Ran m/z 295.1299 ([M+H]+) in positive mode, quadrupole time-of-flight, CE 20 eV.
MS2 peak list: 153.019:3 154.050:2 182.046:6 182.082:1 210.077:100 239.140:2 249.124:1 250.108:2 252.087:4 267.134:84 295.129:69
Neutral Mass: 294.1216
Precursor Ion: C14H19N2O5+
Fragments: 267.134 C13H19N2O4+; 210.077 C10H12NO4+; 182.046 C8H8NO4+
Neutral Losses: CO (carbon monoxide) to 267.134
Formula: C14H18N2O5
Rdbe: 7
Groups: amide, lactam, methoxy
Smiles: CCC1C(=O)NCCCN1C(=O)c1cc(=O)c(OC)co1
